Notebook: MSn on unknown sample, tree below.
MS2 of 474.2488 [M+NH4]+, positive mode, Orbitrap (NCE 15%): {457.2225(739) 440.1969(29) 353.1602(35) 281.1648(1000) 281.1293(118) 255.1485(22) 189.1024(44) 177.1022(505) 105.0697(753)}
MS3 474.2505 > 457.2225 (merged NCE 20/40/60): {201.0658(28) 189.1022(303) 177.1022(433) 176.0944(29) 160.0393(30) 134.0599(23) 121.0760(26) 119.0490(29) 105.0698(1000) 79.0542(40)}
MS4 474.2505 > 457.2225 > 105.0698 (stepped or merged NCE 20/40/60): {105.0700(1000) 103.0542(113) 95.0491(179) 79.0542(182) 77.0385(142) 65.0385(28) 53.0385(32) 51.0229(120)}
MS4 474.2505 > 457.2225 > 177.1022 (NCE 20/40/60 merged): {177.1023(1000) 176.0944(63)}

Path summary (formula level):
C27H32N5O3+ -(H3N)-> C27H29N4O3+ -(C19H20N4O3)-> C8H9+
C27H32N5O3+ -(H3N)-> C27H29N4O3+ -(C17H16N2O2)-> C10H13N2O+
Elemental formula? C27H28N4O3
Proposed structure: C1CC(=O)N(C)c2ccc(NC(=O)NCc3cccc(C(=O)NCc4ccc(C)cc4)c3)cc21
